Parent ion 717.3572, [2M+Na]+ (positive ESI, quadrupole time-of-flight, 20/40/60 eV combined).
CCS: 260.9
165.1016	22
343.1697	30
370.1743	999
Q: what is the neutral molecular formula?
C18H25N3O4
What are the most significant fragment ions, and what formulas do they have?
370.1743 C18H25N3NaO4+
Name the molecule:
N-[2-(2,3-dihydro-1,4-benzodioxin-6-yl)ethyl]-3-acetamidopiperidine-1-carboxamide
Structure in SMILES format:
C(CNC(=O)N1CCCC(NC(C)=O)C1)c1ccc2c(c1)OCCO2
